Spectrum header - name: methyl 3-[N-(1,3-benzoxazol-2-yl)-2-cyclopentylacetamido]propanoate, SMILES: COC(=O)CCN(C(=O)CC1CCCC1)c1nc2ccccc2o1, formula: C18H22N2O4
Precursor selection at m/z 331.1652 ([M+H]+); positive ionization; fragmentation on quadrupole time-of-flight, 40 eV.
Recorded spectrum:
abundant (> 30 %)	135.056 [C7H7N2O+] 147.056 [C8H7N2O+]
less abundant (5–30 %)	83.086 [C6H11+] 87.044 [C4H7O2+] 189.067 [C10H9N2O2+] 221.093 [C11H13N2O3+]
